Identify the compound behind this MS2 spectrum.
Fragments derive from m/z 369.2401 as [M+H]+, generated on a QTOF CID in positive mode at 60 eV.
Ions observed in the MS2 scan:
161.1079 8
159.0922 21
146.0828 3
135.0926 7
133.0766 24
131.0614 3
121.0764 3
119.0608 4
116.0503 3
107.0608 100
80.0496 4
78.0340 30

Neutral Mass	368.2325
Precursor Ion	C20H29N6O+
Formula	C20H28N6O
Rdbe	10
Groups	lactam, secondary amine, aniline nitrogen, pyridine, piperidine, pyrazole
Name	(5R,6S)-6-(1-ethyl-1H-pyrazol-4-yl)-5-{[1-(pyridin-2-yl)piperidin-4-yl]amino}piperidin-2-one
Smiles	CCn1cc(C2NC(=O)CCC2NC2CCN(c3ccccn3)CC2)cn1
